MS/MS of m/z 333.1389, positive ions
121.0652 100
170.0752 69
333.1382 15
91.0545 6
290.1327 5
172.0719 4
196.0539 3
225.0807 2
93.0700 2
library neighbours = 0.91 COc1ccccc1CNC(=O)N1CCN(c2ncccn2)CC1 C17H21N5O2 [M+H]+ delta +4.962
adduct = [M+H]+
formula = C16H20N4O2S
fragments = 170.0752 C7H12N3S+, 121.0652 C8H9O+, 91.0545 C7H7+
rdbe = 9
smiles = COc1ccccc1CNC(=O)N1CCN(c2nccs2)CC1
instrument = Bruker timsTOF Pro 2
collision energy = 20 eV
ccs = 168.3
